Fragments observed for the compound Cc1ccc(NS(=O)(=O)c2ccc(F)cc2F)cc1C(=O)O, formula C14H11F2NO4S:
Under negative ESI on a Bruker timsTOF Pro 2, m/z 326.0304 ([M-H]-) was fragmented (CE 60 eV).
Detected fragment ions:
HIGH [over 30%]: 93.015 [C6H2F-], 106.067, 113.021 [C6H3F2-] | MID [5 to 30%]: 89.003 [C6HO-], 108.026, 178.067, 197.064, 198.072
CCS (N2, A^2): 167.0
